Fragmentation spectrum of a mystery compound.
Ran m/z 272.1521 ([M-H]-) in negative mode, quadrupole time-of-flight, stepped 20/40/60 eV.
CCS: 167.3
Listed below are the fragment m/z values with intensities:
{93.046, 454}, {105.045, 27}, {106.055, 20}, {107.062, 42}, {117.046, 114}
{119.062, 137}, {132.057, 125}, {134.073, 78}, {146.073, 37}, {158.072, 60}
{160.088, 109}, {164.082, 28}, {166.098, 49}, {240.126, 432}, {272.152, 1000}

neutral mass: 273.1590
precursor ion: C14H18N5O-
fragments: 240.126 C13H14N5-, 160.088 C9H10N3-, 158.072 C9H8N3-, 134.073 C7H8N3-, 132.057 C7H6N3-, 119.062 C7H7N2-, 117.046 C7H5N2-, 93.046 C5H5N2-
neutral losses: CH4O (methanol) to 240.126
formula: C14H19N5O
rdbe: 8
groups: methoxy, tertiary amine, pyrrolidine, imidazole, pyrimidine
smiles: COC1CC(c2ncc[nH]2)N(Cc2cnc(C)nc2)C1
